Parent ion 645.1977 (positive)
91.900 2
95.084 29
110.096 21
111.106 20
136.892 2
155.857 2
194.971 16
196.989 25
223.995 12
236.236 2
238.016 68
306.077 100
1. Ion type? [2M+H]+
2. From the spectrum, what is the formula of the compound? C13H17F3N2O2S
3. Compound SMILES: CC1CCCN(S(=O)(=O)c2cc(F)c(F)c(F)c2)C1CN
4. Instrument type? Bruker timsTOF Pro 2
5. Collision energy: 60 eV
6. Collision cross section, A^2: 244.7
